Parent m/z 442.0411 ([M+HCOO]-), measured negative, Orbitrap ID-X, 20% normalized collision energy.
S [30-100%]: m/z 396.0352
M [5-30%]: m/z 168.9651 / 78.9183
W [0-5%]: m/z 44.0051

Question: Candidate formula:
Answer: C19H16BrN3O2
Question: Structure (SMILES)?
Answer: Cn1nc(-c2ccc(NC(=O)Cc3ccc(Br)cc3)cc2)ccc1=O
